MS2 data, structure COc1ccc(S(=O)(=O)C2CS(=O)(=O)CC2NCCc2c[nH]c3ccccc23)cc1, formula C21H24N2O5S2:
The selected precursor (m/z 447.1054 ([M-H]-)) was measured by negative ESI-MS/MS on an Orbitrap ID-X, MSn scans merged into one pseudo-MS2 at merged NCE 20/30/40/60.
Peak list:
63.962:20 129.058:14 171.011:80 185.107:100
